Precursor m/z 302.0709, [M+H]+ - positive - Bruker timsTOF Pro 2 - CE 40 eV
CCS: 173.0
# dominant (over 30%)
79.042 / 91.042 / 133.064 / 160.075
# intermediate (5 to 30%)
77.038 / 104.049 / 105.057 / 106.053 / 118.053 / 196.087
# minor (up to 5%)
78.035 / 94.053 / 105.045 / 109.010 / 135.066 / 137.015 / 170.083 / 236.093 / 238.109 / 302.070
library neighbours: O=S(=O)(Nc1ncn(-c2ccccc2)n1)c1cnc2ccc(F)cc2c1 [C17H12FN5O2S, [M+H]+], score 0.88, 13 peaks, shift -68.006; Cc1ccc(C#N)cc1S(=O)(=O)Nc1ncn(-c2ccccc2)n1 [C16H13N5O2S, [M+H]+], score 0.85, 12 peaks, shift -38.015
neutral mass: 301.0633
candidate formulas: C13H8F5N3 (-0.7 ppm), C13H11N5O2S (+0.9 ppm), C9H14ClF2N3O4 (-1.5 ppm), C8H12ClN9S (+3.8 ppm), C10H9F6N3O (-4.5 ppm); 48 CHNOPSFCl formulas within 10 ppm
formula: C13H11N5O2S
diagnostic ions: 77.038 = phenyl
rdbe: 11
smiles: O=S(=O)(Nc1ncn(-c2ccccc2)n1)c1cccnc1
